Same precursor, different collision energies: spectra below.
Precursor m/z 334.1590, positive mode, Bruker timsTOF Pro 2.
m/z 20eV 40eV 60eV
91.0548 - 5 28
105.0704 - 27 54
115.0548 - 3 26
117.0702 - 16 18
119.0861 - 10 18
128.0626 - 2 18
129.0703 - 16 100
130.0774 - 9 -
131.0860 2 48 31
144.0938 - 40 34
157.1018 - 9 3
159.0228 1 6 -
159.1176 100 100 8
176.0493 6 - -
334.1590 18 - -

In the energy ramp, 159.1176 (C12H15+) starts as the base peak and 129.0703 (C10H9+) ends as it.
Identify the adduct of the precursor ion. [M+H]+
Neutral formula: C17H23N3O2S
Molecular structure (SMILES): Cc1cccc2c1CC(C)(C)N(S(=O)(=O)c1cn(C)c(C)n1)C2
